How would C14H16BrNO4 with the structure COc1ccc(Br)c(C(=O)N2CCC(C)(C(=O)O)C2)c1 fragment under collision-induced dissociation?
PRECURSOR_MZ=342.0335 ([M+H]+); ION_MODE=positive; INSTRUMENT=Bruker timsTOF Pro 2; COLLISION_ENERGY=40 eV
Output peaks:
BIG PEAKS, above 30% of base peak at m/z 212.9550.
MID-SIZE PEAKS, 5-30% at m/z 154.9500 169.9369 184.9602.
SMALL PEAKS, below 5% at m/z 78.0465 156.9645.
CCS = 165.2
